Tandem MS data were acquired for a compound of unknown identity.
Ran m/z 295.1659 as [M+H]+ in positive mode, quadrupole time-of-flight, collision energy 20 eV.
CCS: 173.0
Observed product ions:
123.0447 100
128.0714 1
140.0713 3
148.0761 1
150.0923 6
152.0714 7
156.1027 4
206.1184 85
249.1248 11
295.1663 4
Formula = C15H22N2O4
Groups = amide, carbamate, furan
Smiles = CCOC(=O)NC(CNC(=O)c1ccc(CC)o1)C1CC1
Name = ethyl N-{1-cyclopropyl-2-[(5-ethylfuran-2-yl)formamido]ethyl}carbamate
